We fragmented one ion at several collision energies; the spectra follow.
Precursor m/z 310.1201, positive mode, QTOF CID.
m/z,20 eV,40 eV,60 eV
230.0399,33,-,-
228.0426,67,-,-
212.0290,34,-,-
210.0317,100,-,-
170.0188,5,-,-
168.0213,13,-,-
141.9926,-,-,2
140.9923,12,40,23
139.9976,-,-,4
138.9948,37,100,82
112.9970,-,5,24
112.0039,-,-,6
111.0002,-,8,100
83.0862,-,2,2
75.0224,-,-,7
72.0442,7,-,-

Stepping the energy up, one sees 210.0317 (C10H9ClNO2+) lose its lead to 111.0002 (C6H4Cl+).
Q: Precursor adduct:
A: [M+H]+
Q: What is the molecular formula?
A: C16H20ClNO3
Q: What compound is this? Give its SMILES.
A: O=C(CCNC(=O)c1ccc(Cl)cc1)OC1CCCCC1
Q: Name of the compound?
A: cyclohexyl 3-[(4-chlorophenyl)formamido]propanoate
